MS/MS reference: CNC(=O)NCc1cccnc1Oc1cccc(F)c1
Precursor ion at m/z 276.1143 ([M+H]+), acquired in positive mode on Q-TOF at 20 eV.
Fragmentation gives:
m/z:174.072; y:20
m/z:190.067; y:103
m/z:202.067; y:999
m/z:219.093; y:21
m/z:245.072; y:75
m/z:276.115; y:155
